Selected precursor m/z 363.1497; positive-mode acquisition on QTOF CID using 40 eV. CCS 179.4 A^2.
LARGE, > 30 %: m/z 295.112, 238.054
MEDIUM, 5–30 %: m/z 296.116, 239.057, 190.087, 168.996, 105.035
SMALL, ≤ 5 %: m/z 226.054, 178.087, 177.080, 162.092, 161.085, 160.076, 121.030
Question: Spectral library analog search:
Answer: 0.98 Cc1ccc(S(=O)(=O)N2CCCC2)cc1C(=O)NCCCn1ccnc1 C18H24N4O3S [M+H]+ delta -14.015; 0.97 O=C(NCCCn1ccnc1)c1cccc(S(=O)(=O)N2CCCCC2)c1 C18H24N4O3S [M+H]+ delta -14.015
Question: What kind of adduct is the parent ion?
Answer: [M+H]+
Question: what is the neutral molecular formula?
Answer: C17H22N4O3S
Question: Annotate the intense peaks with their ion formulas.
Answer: 295.112 C14H19N2O3S+, 238.054 C11H12NO3S+, 168.996 C7H5O3S+
Question: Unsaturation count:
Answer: 9
Question: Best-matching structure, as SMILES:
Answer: O=C(NCCCn1ccnc1)c1cccc(S(=O)(=O)N2CCCC2)c1
Question: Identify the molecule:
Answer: N-[3-(1H-imidazol-1-yl)propyl]-3-(pyrrolidine-1-sulfonyl)benzamide
